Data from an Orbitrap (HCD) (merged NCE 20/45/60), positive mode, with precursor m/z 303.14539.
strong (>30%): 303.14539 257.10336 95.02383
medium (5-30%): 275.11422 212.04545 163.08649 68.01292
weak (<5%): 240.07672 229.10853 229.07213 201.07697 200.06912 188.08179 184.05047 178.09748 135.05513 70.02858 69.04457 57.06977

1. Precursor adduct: [M+H]+
2. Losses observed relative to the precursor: C2H4 (ethylene) to 275.11422, C2H6O (ethanol) to 257.10336, C3H6O2 (C3H6O2 (methyl acetate or propionic acid)) to 229.10853
3. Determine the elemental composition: C15H18N4O3
4. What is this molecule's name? ethyl 4-amino-2-(4-ethoxyanilino)-5-pyrimidinecarboxylate
5. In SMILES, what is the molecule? CCOC(=O)c1cnc(Nc2ccc(OCC)cc2)nc1N
